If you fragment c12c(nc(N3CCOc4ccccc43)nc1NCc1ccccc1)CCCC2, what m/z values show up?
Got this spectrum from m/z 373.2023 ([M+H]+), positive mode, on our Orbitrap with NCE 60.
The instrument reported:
- 65.039  2%
- 91.054  100%
- 148.087  8%
- 149.095  30%
- 164.106  3%
- 189.114  2%
- 239.130  3%
- 240.114  6%
- 253.145  4%
- 265.145  49%
- 267.125  19%
- 267.160  5%
- 281.140  76%
- 345.171  2%
- 373.203  5%
